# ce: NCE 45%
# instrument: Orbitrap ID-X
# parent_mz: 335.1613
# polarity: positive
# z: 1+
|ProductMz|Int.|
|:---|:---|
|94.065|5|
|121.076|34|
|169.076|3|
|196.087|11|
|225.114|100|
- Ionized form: [M+H]+
- Monoisotopic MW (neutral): 334.1542
- Report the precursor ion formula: C18H19N6O+
- Major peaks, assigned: 225.114 C13H13N4+, 196.087 C12H10N3+, 121.076 C7H9N2+
- What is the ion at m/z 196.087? C12H10N3+
- Neutral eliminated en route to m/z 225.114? C5H6N2O
- State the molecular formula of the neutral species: C18H18N6O
- In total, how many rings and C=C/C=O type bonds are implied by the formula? 13
- Functional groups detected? pyridine; pyrimidine
- Compound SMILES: c1cncc(-c2nc3c(c(NCc4nc(C5CC5)no4)n2)CCC3)c1
